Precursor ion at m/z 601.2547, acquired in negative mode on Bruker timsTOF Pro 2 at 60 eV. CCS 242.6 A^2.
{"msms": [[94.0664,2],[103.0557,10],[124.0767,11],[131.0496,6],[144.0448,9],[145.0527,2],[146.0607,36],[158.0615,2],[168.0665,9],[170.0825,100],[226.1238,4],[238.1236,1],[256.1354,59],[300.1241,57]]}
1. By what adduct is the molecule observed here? [2M-H]-
2. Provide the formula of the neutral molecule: C17H19NO4
3. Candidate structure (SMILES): O=C(C1Cc2ccccc21)N1CC2COCCC2(C(=O)O)C1
4. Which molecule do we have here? (3aS,7aS)-2-{bicyclo[4.2.0]octa-1,3,5-triene-7-carbonyl}-octahydropyrano[3,4-c]pyrrole-7a-carboxylic acid
